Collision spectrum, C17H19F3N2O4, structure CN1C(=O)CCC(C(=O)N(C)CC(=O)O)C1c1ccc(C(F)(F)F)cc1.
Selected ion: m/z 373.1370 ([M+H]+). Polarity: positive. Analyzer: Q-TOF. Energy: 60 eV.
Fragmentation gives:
<moz>116.0627 128.0624 145.0451 159.0430 159.0613 164.0443 165.0517 177.0519 179.0678 183.0419 185.0577 188.0687 197.0568 199.0736 211.0377 225.0533</moz>
<relInt>3 5 2 11 3 4 20 11 5 5 13 100 3 2 9 3</relInt>
